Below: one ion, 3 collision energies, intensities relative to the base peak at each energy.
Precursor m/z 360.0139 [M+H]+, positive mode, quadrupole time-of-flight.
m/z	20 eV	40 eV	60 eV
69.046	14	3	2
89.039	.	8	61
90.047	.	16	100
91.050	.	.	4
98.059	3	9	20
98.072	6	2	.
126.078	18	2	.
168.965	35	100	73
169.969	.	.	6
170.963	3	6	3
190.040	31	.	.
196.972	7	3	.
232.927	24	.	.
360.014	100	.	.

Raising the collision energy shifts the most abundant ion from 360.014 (C11H15BrN5O2S+) to 90.047 (C7H6+).
1. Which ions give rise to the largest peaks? 232.927 C7H6BrO2S+; 190.040 C4H8N5O2S+; 168.965 C7H6Br+; 126.078 C4H8N5+; 90.047 C7H6+; 89.039 C7H5+
2. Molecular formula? C11H14BrN5O2S
3. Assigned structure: Cc1ccc(Br)cc1S(=O)(=O)N(C)Cc1nnn(C)n1
